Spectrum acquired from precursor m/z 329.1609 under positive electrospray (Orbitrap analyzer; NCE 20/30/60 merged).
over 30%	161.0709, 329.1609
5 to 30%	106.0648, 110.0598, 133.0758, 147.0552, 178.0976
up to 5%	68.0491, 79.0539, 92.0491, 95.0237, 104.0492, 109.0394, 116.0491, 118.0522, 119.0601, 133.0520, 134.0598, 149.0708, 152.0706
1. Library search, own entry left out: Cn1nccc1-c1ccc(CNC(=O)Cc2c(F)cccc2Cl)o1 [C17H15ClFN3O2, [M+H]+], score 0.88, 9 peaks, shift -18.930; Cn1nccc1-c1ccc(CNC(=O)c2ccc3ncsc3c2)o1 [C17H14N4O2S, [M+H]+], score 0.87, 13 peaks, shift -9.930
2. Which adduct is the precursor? [M+H]+
3. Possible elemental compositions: C17H20N4O3 (+0.3 ppm), C13H25FO8 (+0.8 ppm), C10H26ClN6O2P (-2.2 ppm), C11H21N8O2P (+3.4 ppm), C14H26F2O4S (+5.0 ppm); 24 CHNOPSFCl formulas within 5 ppm
4. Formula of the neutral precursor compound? C17H20N4O3
5. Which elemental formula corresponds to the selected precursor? C17H21N4O3+
6. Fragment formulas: 178.0976 C9H12N3O+; 161.0709 C9H9N2O+; 147.0552 C8H7N2O+; 133.0758 C8H9N2+; 106.0648 C7H8N+
7. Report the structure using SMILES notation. Cc1noc(C)c1CCC(=O)NCc1ccc(-c2ccnn2C)o1
